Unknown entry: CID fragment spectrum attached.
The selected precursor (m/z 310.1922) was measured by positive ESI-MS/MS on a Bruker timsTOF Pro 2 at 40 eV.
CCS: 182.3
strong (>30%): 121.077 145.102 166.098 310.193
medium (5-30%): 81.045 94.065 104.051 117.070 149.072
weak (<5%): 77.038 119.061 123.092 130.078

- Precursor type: [M+H]+
- State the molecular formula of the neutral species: C19H23N3O
- Suggested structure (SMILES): CC1CCC(NC(=O)C2CCn3cncc3C2)c2ccccc21
